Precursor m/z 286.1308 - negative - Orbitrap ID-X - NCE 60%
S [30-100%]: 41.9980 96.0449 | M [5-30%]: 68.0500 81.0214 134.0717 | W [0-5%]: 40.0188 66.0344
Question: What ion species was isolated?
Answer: [M-H]-
Question: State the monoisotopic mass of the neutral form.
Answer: 287.1382
Question: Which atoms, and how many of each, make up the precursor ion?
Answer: C14H16N5O2-
Question: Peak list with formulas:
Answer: 134.0717 C7H8N3-; 41.9980 CNO-
Question: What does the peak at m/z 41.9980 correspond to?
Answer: CNO-
Question: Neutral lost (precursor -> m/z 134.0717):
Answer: C7H8N2O2
Question: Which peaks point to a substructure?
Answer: 41.9980 = cyanate
Question: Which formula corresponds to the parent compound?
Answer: C14H17N5O2
Question: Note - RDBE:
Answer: 9
Question: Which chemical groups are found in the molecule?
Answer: pyrimidine
Question: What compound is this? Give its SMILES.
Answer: CCn1cc(CNc2ncnc3c2CCC3)c(=O)[nH]c1=O
Question: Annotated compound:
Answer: 5-[({5H,6H,7H-cyclopenta[d]pyrimidin-4-yl}amino)methyl]-1-ethyl-1,2,3,4-tetrahydropyrimidine-2,4-dione
